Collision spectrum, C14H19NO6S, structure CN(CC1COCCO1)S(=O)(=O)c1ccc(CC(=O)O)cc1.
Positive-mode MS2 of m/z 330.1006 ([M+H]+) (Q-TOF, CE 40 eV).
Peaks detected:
77.0387 (12)
79.0542 (43)
89.0386 (20)
107.0495 (16)
117.0336 (10)
135.0445 (100)
163.0505 (47)
199.0063 (21)
